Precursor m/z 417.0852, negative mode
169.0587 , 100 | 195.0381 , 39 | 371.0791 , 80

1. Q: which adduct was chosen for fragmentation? [M+HCOO]-
2. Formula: C15H15F3N4O2S
3. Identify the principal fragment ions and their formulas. 371.0791 C15H14F3N4O2S-
4. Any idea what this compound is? 2-{[(3-phenyl-1,2-thiazol-4-yl)carbamoyl]amino}-N-(2,2,2-trifluoroethyl)propanamide
5. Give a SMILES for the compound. O=C(NCC(F)(F)F)C(C)NC(=O)Nc1csnc1-c1ccccc1
6. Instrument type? Orbitrap ID-X
7. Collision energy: NCE 15
